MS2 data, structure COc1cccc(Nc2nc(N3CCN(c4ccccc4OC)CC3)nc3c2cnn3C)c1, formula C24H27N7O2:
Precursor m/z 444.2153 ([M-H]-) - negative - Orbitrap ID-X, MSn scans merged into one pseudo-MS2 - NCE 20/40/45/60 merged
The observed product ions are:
# Ion m/z|Abundance|label
67.0301|306|
107.0371|37|
146.0473|26|C6H4N5-
196.0390|99|
238.0735|28|C12H8N5O-
252.0890|36|C13H10N5O-
253.0843|34|C12H9N6O-
261.0527|48|
262.0607|88|
263.0685|25|
276.0764|35|
277.0843|307|
279.0999|578|C14H11N6O-
293.1155|440|C15H13N6O-
295.1311|1000|C15H15N6O-
444.2144|118|C24H26N7O2-
